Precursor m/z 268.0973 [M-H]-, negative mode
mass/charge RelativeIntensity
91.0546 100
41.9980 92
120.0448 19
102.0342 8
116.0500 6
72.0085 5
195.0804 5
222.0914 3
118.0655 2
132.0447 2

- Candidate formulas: C8H19N3O5S (+0.1 ppm), C16H15NO3 (-2.3 ppm), C7H17FN5O3P (-2.7 ppm), C9H15N7OS (-4.8 ppm); 11 CHNOPSFCl formulas within 5 ppm
- Which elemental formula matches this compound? C16H15NO3
- Which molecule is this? N-Benzoyl-l-phenylalanine
- Report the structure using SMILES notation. O=C(NC(Cc1ccccc1)C(=O)O)c1ccccc1
- Which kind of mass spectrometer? Orbitrap ID-X
- Collision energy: NCE 60
